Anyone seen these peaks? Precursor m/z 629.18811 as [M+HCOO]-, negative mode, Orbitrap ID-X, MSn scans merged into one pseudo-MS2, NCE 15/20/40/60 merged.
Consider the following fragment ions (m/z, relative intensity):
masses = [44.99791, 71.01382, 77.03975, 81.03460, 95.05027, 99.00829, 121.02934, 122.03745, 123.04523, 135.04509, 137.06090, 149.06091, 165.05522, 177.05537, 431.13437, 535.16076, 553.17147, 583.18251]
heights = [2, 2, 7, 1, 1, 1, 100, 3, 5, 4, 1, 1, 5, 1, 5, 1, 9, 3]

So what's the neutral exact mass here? 584.1894. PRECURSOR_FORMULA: C31H33O14-. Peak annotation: 583.18251 C30H31O12-; 553.17147 C29H29O11-; 431.13437 C22H23O9-; 165.05522 C9H9O3-; 135.04509 C8H7O2-; 123.04523 C7H7O2-; 121.02934 C7H5O2-; 77.03975 C6H5-. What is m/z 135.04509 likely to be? C8H7O2-. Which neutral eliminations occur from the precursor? CH2O2 (formic acid from the adduct) to 583.18251. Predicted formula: C30H32O12. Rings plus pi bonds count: 15. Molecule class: Lipids and lipid-like molecules > Prenol lipids > Terpene glycosides. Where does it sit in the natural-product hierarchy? Terpenoids; Monoterpenoids. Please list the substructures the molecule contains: ester, alcohol, glycoside, benzene ring. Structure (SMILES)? CC12CC3(O)OC(O1)C1(COC(=O)c4ccccc4)C3CC21OC1OC(COC(=O)c2ccccc2)C(O)C(O)C1O. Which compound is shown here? Benzoylpaeoniflorin.
